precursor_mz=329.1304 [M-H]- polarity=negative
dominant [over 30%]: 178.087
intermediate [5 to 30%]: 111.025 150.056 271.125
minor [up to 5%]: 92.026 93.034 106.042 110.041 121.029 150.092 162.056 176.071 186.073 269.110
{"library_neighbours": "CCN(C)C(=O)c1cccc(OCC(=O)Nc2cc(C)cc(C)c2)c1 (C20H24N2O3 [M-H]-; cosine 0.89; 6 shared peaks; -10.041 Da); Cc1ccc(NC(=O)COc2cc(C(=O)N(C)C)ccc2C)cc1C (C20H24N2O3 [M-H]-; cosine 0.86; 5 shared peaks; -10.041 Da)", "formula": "C18H19FN2O3", "precursor_ion": "C18H18FN2O3-", "smiles": "CCN(C)C(=O)c1cccc(OCC(=O)Nc2cccc(F)c2)c1", "instrument": "Bruker timsTOF Pro 2", "collision_energy": "40 eV", "ccs": "186.7"}
